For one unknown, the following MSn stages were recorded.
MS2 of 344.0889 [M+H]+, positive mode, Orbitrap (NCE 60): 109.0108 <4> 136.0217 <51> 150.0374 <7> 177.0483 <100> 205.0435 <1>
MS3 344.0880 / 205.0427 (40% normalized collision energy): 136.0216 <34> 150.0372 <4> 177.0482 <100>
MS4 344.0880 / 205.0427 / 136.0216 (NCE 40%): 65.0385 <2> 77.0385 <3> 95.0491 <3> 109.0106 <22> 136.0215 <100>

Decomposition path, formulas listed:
C17H18N3OS2+, minus C7H9NS gives C10H9N2OS+, minus C3H3NO gives C7H6NS+
Question: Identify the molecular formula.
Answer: C17H17N3OS2
Question: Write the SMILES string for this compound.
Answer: CSc1ccccc1NC(=O)CN(C)c1nc2ccccc2s1
